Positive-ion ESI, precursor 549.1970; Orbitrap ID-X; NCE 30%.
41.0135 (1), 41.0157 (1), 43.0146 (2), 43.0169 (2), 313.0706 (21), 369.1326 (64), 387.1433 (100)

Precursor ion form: [M+H]+. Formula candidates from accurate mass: C28H37Cl2F3OS (+0.5 ppm), C27H32O12 (+0.6 ppm), C16H35ClF2N4O12 (-2.0 ppm), C18H37ClF3N2O9P (+3.6 ppm); 282 CHNOPSFCl formulas within 5 ppm. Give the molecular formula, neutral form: C27H32O12. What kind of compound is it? Flavonoids. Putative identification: Maohuoside A. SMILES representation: c1(OC)ccc(-c2oc3c(CCC(C)(C)O)c(OC4OC(CO)C(O)C(O)C4O)cc(O)c3c(=O)c2O)cc1.
